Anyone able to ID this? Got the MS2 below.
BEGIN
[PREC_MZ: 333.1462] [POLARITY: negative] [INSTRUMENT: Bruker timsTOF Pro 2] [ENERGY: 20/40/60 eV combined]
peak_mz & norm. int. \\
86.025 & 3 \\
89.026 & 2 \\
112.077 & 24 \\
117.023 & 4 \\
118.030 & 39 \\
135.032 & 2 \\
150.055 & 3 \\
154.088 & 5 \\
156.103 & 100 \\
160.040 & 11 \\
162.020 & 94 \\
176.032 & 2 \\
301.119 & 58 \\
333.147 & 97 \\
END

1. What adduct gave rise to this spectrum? [M-H]-
2. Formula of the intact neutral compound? C17H22N2O5
3. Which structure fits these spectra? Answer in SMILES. COC(=O)Nc1cccc(C(=O)OCCN2CCCCCC2=O)c1
